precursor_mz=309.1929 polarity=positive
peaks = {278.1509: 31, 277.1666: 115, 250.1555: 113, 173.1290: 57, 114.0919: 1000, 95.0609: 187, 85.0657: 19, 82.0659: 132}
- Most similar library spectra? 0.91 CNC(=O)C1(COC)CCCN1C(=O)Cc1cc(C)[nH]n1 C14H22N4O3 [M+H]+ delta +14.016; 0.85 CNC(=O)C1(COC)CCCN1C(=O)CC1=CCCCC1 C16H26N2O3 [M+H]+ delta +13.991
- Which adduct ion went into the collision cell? [M+H]+
- Empirical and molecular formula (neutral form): C15H24N4O3
- Mass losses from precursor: CH4O (methanol) to 277.1666
- Structural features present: amide; methoxy; pyrrolidine; pyrazole
- Structure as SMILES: CNC(=O)C1(COC)CCCN1C(=O)CCc1cnn(C)c1
- Instrument: Bruker timsTOF Pro 2
- CE: 20/40/60 eV combined
- Collision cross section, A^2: 171.1
